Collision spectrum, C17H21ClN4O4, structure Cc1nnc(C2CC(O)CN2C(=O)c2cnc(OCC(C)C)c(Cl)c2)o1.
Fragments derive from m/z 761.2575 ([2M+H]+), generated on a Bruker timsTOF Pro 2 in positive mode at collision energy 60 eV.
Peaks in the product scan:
strong (>30%): 155.9861 [C6H3ClNO2+] 212.0481 [C10H11ClNO2+]
medium (5-30%): 86.0612 [C4H8NO+] 170.0924 [C7H12N3O2+] 241.0380 [C10H10ClN2O3+]
weak (<5%): 156.9842 297.1005 [C14H18ClN2O3+]
Ion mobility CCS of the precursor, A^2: 265.9
